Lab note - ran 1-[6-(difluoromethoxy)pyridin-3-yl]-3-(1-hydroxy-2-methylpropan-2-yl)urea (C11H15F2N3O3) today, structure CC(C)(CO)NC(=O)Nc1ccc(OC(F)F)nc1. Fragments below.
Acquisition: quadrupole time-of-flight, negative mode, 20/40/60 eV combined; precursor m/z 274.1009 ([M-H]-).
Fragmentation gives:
Product m/z        Relative intensity
=====================================
159.037            100
114.056            24
108.033            24
91.029             8
109.041            4
119.026            3
Ion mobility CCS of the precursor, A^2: 171.2
